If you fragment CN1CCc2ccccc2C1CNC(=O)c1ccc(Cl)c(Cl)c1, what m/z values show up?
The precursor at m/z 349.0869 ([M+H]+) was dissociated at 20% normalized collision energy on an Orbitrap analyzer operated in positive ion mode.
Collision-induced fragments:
146.0963|15% [C10H12N+]
160.1118|26% [C11H14N+]
349.0861|100% [C18H19Cl2N2O+]
